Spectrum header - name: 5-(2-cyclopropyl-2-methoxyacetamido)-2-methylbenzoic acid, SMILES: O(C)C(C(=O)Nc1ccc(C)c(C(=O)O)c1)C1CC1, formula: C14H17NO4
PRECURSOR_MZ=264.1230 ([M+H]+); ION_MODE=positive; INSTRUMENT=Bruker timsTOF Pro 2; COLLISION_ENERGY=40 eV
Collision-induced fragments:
132.0449 (100), 104.0504 (38), 162.0564 (23), 77.0389 (22), 150.0560 (22), 135.0457 (21), 79.0551 (17), 106.0663 (16), 142.0651 (15), 146.0602 (11), 118.0664 (7), 144.0816 (7)
Ion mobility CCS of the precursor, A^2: 162.8
